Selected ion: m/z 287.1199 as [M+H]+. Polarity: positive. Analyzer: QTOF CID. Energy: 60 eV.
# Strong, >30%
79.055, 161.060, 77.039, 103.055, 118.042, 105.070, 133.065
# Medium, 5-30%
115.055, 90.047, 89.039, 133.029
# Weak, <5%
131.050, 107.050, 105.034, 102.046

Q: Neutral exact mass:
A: 286.1118
Q: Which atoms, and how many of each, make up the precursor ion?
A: C16H16FN2O2+
Q: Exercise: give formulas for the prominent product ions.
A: 161.060 C10H9O2+; 105.070 C8H9+; 89.039 C7H5+
Q: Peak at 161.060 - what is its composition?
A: C10H9O2+
Q: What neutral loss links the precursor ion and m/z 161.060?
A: C6H7FN2
Q: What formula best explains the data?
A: C16H15FN2O2
Q: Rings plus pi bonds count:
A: 10
Q: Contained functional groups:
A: amide, benzene ring, pyridine, aryl fluoride
Q: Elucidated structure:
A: CC1COc2ccc(C(=O)NCc3ncccc3F)cc21
